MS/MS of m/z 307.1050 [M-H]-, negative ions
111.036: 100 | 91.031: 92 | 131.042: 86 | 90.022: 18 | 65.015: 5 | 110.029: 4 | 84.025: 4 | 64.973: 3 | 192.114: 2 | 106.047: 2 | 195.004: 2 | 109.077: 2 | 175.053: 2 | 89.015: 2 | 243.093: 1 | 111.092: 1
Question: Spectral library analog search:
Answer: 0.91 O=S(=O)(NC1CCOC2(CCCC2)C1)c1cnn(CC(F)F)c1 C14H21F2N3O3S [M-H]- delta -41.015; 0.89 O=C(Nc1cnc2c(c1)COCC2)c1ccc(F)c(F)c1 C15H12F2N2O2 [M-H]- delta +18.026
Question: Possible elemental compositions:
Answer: C9H12F4N8 (+0.6 ppm), C11H18F2N4O2S (+1.4 ppm), C11H21N2O6P (-4.7 ppm), C14H23ClFO2P (+4.7 ppm); 42 CHNOPSFCl formulas within 10 ppm
Question: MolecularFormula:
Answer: C11H18F2N4O2S
Question: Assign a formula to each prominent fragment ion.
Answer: 131.042 C5H5F2N2-; 111.036 C5H4FN2-; 110.029 C2H8NO2S-; 90.022 C5H2N2-
Question: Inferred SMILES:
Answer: O=S(=O)(NCCC1CCNC1)c1cnn(CC(F)F)c1
Question: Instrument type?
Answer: Bruker timsTOF Pro 2
Question: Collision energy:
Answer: 40 eV
Question: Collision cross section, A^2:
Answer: 171.0
